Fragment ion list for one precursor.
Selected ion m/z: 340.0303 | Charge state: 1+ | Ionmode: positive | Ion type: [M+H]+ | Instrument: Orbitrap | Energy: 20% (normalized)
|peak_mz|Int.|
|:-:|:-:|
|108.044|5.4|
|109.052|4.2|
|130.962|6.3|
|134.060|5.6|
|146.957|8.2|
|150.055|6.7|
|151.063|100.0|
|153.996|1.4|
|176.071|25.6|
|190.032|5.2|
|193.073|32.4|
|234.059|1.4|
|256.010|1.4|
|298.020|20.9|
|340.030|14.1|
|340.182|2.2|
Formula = C14H13NO5S2
Groups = ester; amide; sulfonamide; benzene ring; thiophene
Smiles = CC(=O)Oc1ccc(N(C(C)=O)S(=O)(=O)c2cccs2)cc1
Name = 4-[acetyl(2-thienylsulfonyl)amino]phenyl acetate
